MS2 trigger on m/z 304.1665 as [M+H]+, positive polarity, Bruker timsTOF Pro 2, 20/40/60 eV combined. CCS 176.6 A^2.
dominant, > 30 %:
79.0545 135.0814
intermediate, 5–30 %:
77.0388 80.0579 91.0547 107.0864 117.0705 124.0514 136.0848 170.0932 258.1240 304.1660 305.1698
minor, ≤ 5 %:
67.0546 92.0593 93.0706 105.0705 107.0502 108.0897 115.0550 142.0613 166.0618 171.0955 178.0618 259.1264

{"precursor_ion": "C16H22N3O3+", "fragments": "258.1240 C14H16N3O2+, 170.0932 C7H12N3O2+, 135.0814 C9H11O+, 124.0514 C5H6N3O+, 107.0864 C8H11+, 91.0547 C7H7+, 79.0545 C6H7+, 77.0388 C6H5+", "neutral_losses": "C2H6O (ethanol) to 258.1240", "formula": "C16H21N3O3", "rdbe": "8", "groups": "ester; amide; pyrazole", "smiles": "CCOC(=O)c1cn(C)nc1NC(=O)C1C2C3CCC(C3)C12"}
